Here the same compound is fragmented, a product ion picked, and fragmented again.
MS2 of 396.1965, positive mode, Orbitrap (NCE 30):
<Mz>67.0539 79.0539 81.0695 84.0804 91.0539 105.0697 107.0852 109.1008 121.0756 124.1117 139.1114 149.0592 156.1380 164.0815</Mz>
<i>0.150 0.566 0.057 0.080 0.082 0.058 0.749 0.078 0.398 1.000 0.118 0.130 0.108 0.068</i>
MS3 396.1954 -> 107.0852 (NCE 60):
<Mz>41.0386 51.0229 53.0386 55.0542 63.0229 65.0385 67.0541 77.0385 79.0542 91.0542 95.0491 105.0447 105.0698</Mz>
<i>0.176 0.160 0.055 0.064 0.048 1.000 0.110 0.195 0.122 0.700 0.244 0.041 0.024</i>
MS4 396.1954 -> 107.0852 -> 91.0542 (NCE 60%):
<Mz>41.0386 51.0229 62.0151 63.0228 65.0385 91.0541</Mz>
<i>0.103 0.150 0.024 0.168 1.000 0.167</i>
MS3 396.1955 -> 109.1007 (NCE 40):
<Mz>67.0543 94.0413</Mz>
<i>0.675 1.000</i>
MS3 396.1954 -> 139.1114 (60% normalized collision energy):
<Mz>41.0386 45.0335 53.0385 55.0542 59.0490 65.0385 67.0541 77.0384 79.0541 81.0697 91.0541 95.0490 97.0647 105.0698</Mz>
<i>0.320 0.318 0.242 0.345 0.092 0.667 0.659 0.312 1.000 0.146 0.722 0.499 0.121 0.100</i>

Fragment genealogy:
C19H30N3O4S+ -(C11H19N3O4S)-> C8H11+ -(CH4)-> C7H7+
C19H30N3O4S+ -(C11H17N3O4S)-> C8H13+
C19H30N3O4S+ -(C10H15N3O3S)-> C9H15O+
ADDUCT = [M+H]+
FORMULA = C19H29N3O4S
SMILES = CCS(=O)(=O)Nc1ccc(NC(=O)NC2C(C)C(OC)C23CCC3)cc1C
